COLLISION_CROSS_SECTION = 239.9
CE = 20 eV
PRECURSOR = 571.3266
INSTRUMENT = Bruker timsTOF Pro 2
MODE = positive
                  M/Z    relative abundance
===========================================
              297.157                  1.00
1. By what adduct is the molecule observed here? [2M+Na]+
2. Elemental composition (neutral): C16H22N2O2
3. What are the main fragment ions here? 297.157 C16H22N2NaO2+
